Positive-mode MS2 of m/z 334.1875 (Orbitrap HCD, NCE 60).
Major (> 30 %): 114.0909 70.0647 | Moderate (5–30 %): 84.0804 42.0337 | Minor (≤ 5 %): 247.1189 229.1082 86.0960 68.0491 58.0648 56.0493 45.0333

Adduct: [M+H]+
Formula: C16H23N5O3
Smiles: Cc1cnc2c(c1NCCN1CCOCC1)c(=O)n(C)c(=O)n2C
